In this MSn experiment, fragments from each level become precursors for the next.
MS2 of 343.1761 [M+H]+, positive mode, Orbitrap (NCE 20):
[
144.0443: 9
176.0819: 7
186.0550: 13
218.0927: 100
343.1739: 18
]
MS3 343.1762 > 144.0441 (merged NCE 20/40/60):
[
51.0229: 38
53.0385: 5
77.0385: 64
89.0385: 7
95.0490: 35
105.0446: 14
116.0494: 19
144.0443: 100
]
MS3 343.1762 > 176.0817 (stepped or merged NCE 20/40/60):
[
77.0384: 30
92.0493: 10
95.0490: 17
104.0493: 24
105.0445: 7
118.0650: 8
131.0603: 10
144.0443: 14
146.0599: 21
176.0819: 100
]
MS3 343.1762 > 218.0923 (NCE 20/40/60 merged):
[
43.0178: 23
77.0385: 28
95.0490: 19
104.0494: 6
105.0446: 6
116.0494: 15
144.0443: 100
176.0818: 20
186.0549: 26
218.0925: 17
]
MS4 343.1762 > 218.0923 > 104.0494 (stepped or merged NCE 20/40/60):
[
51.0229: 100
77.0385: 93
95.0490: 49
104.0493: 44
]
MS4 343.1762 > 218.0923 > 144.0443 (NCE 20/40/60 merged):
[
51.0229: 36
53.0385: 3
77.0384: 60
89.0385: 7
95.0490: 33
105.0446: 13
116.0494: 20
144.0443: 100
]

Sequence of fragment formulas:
C18H23N4O3+ -(C9H17N3O2)-> C9H6NO+
C18H23N4O3+ -(C9H13NO2)-> C9H10N3O+
C18H23N4O3+ -(C7H11NO)-> C11H12N3O2+ -(C2H6N2O)-> C9H6NO+
{"formula": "C18H22N4O3", "smiles": "c1(C(=O)NNC(=O)NC2CCCCC2)c(-c2ccccc2)noc1C"}
